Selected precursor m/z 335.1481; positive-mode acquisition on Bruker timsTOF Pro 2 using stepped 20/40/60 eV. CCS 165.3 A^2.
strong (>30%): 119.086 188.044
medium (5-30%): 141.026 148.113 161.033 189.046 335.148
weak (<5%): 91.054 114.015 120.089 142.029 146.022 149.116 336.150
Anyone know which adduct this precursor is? [M+H]+. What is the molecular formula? C17H17F3N4. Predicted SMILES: Cc1cc(C)cc(CNCc2nnc3ccc(C(F)(F)F)cn23)c1.
